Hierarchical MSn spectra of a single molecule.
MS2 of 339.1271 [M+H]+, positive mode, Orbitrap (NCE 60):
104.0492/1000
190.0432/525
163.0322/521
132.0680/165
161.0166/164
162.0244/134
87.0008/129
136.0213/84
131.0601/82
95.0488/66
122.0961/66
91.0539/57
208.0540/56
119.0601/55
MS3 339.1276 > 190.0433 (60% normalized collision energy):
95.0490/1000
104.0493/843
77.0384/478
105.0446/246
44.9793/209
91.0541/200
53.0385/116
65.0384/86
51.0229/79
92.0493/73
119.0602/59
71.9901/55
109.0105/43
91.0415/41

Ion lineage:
C18H19N4OS+ -(C9H11NO)-> C9H8N3S+
1. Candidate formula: C18H18N4OS
2. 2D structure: c1(C)ccc(NC(=O)CSc2ncn(-c3ccccc3)n2)c(C)c1
